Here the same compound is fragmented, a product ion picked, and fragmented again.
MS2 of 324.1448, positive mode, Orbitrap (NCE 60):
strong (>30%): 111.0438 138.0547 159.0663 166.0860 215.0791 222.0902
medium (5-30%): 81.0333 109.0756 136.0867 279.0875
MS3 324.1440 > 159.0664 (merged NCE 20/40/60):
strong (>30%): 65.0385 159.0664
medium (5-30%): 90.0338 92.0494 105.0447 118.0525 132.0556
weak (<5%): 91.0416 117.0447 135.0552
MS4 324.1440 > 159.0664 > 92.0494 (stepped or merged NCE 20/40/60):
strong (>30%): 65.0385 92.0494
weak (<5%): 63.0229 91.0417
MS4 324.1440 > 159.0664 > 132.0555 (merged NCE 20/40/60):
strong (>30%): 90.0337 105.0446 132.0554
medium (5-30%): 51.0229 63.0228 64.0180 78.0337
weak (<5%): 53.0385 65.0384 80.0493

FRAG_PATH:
C17H18N5O2+ -(C9H11NO2)-> C8H7N4+ -(CHN)-> C7H6N3+
- What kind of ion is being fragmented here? [M+H]+
- Molecular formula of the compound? C17H17N5O2
- 2D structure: c1cccc2nc3n(c12)C(c1ccc(O)c(OCC)c1)N=C(N)N3
